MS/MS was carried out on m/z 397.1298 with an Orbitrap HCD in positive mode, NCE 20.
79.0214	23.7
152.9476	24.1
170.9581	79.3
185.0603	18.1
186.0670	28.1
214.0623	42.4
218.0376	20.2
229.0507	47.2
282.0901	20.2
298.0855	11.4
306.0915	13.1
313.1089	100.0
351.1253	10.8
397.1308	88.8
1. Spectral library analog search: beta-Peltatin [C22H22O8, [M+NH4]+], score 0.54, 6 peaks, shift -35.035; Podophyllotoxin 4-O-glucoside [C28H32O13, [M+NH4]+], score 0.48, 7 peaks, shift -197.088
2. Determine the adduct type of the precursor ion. [M+H-H2O]+
3. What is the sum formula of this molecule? C22H22O8
4. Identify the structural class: Lignans, neolignans and related compounds > Lignan lactones > Podophyllotoxins
5. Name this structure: podophyllotoxin
6. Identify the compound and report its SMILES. COc1cc(C2c3cc4c(cc3C(O)C3COC(=O)C23)OCO4)cc(OC)c1OC
7. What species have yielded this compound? Sinopodophyllum hexandrum, Podophyllum peltatum, Dysosma pleiantha, among others
